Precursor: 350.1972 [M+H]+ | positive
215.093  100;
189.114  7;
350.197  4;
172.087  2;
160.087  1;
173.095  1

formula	C20H23N5O
fragments	215.093 C11H11N4O+; 189.114 C10H13N4+
smiles	Cn1nc(-c2cccnc2)cc1CNC(=O)NCCCc1ccccc1
instrument	Orbitrap ID-X
collision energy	45% (normalized)
